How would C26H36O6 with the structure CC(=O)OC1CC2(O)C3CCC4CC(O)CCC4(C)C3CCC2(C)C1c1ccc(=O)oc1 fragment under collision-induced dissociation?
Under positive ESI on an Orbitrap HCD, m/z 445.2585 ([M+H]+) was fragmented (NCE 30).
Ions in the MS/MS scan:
# Mass	Abund
349.217	1.00
245.038	0.91
323.052	0.80
161.132	0.74
261.033	0.69
147.117	0.52
159.117	0.41
279.044	0.38
241.123	0.37
175.149	0.36
367.228	0.32
